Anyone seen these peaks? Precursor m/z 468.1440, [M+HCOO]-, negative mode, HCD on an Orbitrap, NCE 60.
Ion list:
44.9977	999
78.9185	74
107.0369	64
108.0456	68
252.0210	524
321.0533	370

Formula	C22H22ClN5O2
Fragments	108.0456 C6H6NO-
Rdbe	14
Class	Organoheterocyclic compounds > Benzodiazepines > 1,4-benzodiazepines
Smiles	CCNC(=O)CC1N=C(c2ccc(Cl)cc2)c2cc(OC)ccc2-n2c(C)nnc21
